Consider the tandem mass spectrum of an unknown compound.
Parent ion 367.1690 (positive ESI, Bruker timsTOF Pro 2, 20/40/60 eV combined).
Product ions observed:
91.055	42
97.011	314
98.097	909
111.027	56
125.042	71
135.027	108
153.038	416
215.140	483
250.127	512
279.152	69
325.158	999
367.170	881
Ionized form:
[M+H]+
Mass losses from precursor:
C2H2O (ketene) to 325.158
Provide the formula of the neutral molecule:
C18H26N2O4S
Annotated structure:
CC(=O)N(CC(=O)O)C1CCCN(C(=O)CCCc2cccs2)CC1
